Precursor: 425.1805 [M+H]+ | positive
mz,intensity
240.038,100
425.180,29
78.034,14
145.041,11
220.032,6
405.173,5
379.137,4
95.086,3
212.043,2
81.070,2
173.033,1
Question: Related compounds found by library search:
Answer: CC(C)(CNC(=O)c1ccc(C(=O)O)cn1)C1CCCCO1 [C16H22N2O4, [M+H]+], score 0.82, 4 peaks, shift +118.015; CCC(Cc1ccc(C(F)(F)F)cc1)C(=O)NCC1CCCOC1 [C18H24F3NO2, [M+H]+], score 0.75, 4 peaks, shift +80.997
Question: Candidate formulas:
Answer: C17H25ClN8O3 (-1.4 ppm), C20H23F3N4O3 (+2.4 ppm), C15H32ClF3N4S2 (+5.5 ppm), C18H31ClFN2O4P (+9.0 ppm); 170 CHNOPSFCl formulas within 10 ppm
Question: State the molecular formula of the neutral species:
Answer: C20H23F3N4O3
Question: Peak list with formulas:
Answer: 240.038 C10H5F3N3O+, 220.032 C10H4F2N3O+, 78.034 C5H4N+
Question: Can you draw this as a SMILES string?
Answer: CCOC(=O)CCC1CCCN(C(=O)c2cnn(-c3ccccn3)c2C(F)(F)F)C1
Question: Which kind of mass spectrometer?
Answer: Bruker timsTOF Pro 2
Question: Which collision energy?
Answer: stepped 20/40/60 eV
Question: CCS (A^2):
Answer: 195.7
